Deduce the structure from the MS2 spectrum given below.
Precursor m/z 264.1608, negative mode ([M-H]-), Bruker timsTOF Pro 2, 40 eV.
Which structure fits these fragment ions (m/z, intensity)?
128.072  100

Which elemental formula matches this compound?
C15H23NO3
Molecular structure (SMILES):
CC1CCC(=CC(=O)N2CCC(C(=O)O)CC2)CC1
